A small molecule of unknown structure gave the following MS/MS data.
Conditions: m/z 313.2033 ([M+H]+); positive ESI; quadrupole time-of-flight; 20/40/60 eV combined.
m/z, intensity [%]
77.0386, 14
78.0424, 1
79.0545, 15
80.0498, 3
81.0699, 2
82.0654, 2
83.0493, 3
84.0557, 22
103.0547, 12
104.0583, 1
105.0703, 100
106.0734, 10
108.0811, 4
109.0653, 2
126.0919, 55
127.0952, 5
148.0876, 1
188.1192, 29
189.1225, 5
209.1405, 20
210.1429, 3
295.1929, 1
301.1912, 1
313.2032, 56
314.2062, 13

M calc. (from [M+H]+): 313.2033 - 1.0073 = 312.1960 Da
Tolerance 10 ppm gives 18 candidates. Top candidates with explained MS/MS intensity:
C15H25FN4O2 -0.4 ppm, 79%
C18H24N4O +3.2 ppm, 88%
C15H28N4OS -7.6 ppm, 78%
Note: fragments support C18H24N4O best. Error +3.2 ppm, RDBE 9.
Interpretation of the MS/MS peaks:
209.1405 C10H17N4O+, loss of C8H8
188.1192 C11H14N3+, loss of C7H11NO
126.0919 C7H12NO+, loss of C11H13N3
105.0703 C8H9+, loss of C10H16N4O
84.0557 C3H6N3+, loss of C15H19NO
79.0545 C6H7+, loss of C12H18N4O
77.0386 C6H5+, loss of C12H20N4O; phenyl
Each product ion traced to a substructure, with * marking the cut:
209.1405 *n1ccc(NC(=O)CC2CCCNC2)n1
188.1192 *Nc1ccn(C(C)c2ccccc2)n1
126.0919 *C(=O)CC1CCCNC1
105.0703 *C(C)c1ccccc1
With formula C18H24N4O, the structure that explains the spectrum is c1cccc(C(C)n2ccc(NC(=O)CC3CCCNC3)n2)c1.
